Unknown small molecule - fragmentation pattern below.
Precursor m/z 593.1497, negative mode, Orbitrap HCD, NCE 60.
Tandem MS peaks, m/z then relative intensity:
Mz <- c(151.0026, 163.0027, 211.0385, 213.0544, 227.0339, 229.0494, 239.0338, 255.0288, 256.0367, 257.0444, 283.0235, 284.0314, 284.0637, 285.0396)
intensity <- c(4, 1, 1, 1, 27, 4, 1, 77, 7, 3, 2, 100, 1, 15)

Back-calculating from [M-H]-, 593.1497 + 1.0073 yields a neutral mass of 594.1570 Da.
5 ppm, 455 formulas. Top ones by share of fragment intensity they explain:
C31H28ClFN2O7 +0.1 ppm, 100%
C22H24F2N10O6S +0.1 ppm, 100%
C28H31FO11S -0.2 ppm, 100%
C24H22N10O9 -0.2 ppm, 100%
C27H30O15 -2.5 ppm, 99%
Tied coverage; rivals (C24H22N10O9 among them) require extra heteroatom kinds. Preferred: C27H30O15, -2.5 ppm, RDBE 13.
Here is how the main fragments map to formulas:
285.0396 C15H9O6-, loss of C12H20O9
284.0314 C15H8O6-, loss of C12H21O9
256.0367 C14H8O5-, loss of C13H21O10
255.0288 C14H7O5-, loss of C13H22O10
151.0026 C7H3O4-, loss of C20H26O11; flavonoid A-ring RDA ion (1,3A-)
Natural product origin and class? Shikimates and Phenylpropanoids; Flavonoids; Flavonols
Has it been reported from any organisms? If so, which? Ginkgo biloba
Answer: Kaempferol-3-O-glucosyl(1-2)rhamnoside; C27H30O15; C1(Oc2c(-c3ccc(O)cc3)oc3cc(O)cc(O)c3c2=O)OC(C)C(O)C(O)C1OC1OC(CO)C(O)C(O)C1O
